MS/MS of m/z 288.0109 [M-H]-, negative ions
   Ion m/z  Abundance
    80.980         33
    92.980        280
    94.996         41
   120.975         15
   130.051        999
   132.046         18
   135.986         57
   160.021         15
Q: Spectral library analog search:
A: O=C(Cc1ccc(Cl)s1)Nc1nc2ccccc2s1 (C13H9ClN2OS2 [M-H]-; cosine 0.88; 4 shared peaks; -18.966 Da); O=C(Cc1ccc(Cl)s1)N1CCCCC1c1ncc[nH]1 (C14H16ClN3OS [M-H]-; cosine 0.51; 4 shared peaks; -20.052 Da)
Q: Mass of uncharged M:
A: 289.0176
Q: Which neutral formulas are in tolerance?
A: C14H5F2NO4 (-1.7 ppm), C11H12ClNO4S (+2.1 ppm), C15H6F3NS (+3.0 ppm); 52 CHNOPSFCl formulas within 10 ppm
Q: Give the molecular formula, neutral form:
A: C11H12ClNO4S
Q: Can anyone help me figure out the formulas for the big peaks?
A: 135.986 C6H2NOS-; 130.051 C5H8NO3-; 94.996 C5H3S-; 92.980 C5HS-; 80.980 C4HS-
Q: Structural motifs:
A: carboxylic acid, amide, morpholine, thiophene, aryl chloride
Q: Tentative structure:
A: O=C(O)C1CN(C(=O)Cc2ccc(Cl)s2)CCO1
Q: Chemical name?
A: 4-[2-(5-chlorothiophen-2-yl)acetyl]morpholine-2-carboxylic acid
Q: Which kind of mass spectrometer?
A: Bruker timsTOF Pro 2
Q: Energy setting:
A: 60 eV
